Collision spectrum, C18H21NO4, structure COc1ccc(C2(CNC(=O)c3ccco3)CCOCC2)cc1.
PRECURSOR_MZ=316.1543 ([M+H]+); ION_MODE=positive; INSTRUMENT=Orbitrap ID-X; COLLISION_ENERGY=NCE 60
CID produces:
peak_mz, rel_int, annotation
45.033, 348, C2H5O+
47.013, 469, 
91.054, 365, C7H7+
93.069, 137, C7H9+
103.054, 73, C8H7+
119.049, 78, C8H7O+
121.028, 999, C7H5O2+
121.064, 292, C8H9O+
131.048, 67, C9H7O+
149.059, 141, C9H9O2+
155.048, 91, C11H7O+
